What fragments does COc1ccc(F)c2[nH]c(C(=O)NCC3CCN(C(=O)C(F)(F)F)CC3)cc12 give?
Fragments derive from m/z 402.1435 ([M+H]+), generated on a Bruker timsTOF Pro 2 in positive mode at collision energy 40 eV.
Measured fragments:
• 137.040;7
• 151.043;8 [C8H6FNO+]
• 164.051;37 [C9H7FNO+]
• 166.067;10
• 192.046;100
• 194.080;3 [C8H11F3NO+]
